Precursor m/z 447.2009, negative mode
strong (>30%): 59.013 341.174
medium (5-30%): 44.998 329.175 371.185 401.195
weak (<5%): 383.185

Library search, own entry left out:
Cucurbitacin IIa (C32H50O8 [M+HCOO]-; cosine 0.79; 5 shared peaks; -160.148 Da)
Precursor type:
[M+HCOO]-
Monoisotopic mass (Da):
402.2042
Best-fit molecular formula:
C23H30O6
Which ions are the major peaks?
401.195 C23H29O6-; 371.185 C22H27O5-; 341.174 C21H25O4-; 329.175 C20H25O4-; 59.013 C2H3O2-; 44.998 CHO2-
Double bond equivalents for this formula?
9
Instrument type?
Orbitrap ID-X
Collision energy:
NCE 20%
